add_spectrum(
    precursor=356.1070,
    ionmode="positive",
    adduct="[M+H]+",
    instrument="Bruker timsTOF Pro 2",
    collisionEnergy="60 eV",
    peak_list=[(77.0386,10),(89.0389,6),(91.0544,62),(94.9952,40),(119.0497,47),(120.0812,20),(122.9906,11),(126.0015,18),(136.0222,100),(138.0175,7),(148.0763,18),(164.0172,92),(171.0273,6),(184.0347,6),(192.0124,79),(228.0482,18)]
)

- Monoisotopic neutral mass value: 355.0991
- Molecular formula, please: C18H17N3O3S
- Identify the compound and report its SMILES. CNC(=O)c1cccc(CNC(=O)c2coc(-c3csc(C)n3)c2)c1
